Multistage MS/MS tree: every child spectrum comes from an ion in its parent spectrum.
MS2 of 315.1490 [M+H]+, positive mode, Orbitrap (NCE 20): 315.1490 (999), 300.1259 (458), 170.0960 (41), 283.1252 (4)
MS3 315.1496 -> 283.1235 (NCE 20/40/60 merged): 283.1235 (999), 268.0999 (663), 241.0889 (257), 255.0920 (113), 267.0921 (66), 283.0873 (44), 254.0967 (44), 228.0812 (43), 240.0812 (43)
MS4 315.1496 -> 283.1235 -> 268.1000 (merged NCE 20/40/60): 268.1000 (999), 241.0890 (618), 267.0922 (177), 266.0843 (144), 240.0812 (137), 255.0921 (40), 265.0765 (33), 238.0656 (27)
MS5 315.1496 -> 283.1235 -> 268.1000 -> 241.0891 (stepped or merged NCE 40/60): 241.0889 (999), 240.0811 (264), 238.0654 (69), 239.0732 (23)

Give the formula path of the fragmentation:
C21H19N2O+ -(CH4O)-> C20H15N2+ -(CH3)-> C19H12N2+ -(CHN)-> C18H11N+
1. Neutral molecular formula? C21H18N2O
2. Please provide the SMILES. CN(C)c1ccc(C=C2C(=O)Nc3ccccc32)c2ccccc12
3. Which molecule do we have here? MAZ51
